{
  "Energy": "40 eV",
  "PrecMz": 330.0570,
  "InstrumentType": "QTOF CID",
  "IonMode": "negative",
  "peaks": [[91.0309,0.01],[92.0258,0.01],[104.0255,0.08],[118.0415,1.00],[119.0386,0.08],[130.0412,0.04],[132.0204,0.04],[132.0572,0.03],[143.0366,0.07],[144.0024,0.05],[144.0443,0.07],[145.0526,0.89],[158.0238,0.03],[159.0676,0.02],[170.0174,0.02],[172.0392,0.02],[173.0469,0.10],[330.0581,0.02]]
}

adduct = [M-H]-
candidate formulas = C15H11ClFN5O (+2.0 ppm), C18H7F2N5 (-8.1 ppm), C16H14FN3S2 (+8.9 ppm); 76 CHNOPSFCl formulas within 10 ppm
formula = C15H11ClFN5O
fragments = 173.0469 C8H5N4O-, 144.0443 C9H6NO-, 144.0024 C6H4ClFN-, 143.0366 C7H3N4-, 132.0204 C6H2N3O-, 130.0412 C7H4N3-, 118.0415 C6H4N3-, 104.0255 C5H2N3-
smiles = N#Cc1cnc(NC2CCN(c3ccc(F)c(Cl)c3)C2=O)cn1
